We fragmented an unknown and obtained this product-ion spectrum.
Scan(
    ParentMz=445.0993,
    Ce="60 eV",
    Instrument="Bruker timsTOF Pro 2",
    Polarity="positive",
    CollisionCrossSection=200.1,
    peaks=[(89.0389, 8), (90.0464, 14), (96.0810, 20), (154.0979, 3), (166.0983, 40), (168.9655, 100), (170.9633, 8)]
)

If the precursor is [M+H]+, then M = 445.0993 - 1.0073 = 444.0920 Da.
Elemental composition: C19H21BrN6O2, +2.4 ppm, RDBE 12.
Here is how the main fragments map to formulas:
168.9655 C7H6Br+, loss of C12H16N6O2
166.0983 C8H12N3O+, loss of C11H10BrN3O
154.0979 C7H12N3O+, loss of C12H10BrN3O
90.0464 C7H6+, loss of C12H16BrN6O2
89.0389 C7H5+, loss of C12H17BrN6O2
Substructure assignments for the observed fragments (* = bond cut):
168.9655 *Cc1cccc(Br)c1
166.0983 *Cn1nc2n(c1=O)CCCCC2
154.0979 *n1nc2n(c1=O)CCCCC2
90.0464 *Cc1cccc(*)c1
Output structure O=C(Cn1nc2n(c1=O)CCCCC2)Nc1ccnn1Cc1cccc(Br)c1, formula C19H21BrN6O2.
